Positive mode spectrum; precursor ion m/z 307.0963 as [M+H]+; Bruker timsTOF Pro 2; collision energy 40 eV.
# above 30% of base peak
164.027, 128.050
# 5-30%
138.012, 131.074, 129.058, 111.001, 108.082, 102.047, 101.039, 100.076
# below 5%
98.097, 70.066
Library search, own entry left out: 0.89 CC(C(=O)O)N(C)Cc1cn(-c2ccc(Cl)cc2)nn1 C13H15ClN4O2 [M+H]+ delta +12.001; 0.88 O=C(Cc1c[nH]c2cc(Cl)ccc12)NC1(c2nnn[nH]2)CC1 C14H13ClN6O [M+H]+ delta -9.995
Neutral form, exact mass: 306.0884
Write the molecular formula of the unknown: C14H15ClN4O2
Best-matching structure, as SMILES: O=C(O)C1CCCN1Cc1cn(-c2ccc(Cl)cc2)nn1
